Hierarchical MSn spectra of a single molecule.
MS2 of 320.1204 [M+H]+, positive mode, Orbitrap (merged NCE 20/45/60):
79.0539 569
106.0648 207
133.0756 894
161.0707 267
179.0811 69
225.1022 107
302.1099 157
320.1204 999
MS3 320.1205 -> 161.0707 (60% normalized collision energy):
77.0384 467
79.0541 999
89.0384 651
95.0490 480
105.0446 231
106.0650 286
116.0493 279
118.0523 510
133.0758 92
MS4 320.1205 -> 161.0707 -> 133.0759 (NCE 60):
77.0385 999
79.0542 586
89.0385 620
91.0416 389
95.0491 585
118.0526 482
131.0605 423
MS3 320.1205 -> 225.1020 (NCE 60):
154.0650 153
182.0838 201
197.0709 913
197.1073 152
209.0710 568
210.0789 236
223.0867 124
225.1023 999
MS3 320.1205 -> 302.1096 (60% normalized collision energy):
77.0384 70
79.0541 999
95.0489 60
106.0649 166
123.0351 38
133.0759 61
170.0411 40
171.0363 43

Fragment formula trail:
C16H16F2N3O2+ -(C7H7F2NO)-> C9H9N2O+ -(CO)-> C8H9N2+
C16H16F2N3O2+ -(H2O)-> C16H14F2N3O+
State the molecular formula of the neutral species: C16H15F2N3O2
Putative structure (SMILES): O=C(Nc1cccc(OC(F)F)c1)c1ncnc2c1CCCC2
